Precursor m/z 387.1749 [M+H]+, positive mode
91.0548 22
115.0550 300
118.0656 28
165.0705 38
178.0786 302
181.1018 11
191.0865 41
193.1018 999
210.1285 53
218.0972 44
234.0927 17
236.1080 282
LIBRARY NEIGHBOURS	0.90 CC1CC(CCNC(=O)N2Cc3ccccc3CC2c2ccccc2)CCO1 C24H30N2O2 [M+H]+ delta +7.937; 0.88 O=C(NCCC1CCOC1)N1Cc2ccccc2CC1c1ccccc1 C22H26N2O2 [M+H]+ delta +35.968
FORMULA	C21H26N2O3S
DIAGNOSTIC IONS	91.0548 = benzyl/tropylium
SMILES	CC(C)S(=O)(=O)CCNC(=O)N1Cc2ccccc2C(c2ccccc2)C1
INSTRUMENT	Bruker timsTOF Pro 2
COLLISION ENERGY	40 eV
CCS	185.1
